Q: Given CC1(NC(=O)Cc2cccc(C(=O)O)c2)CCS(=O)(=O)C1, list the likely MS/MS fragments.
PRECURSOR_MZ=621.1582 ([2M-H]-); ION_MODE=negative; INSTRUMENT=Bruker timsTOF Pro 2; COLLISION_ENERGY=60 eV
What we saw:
"178.051","999" C9H8NO3-
"135.046","706" C8H7O2-
"134.062","407" C8H8NO-
"310.076","267" C14H16NO5S-
"78.986","262" CH3O2S-
"230.083","144" C13H12NO3-
"91.055","95" C7H7-
"131.018","55" C5H7O2S-
"63.963","28" O2S-
"190.087","24" C11H12NO2-
CCS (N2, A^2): 239.8
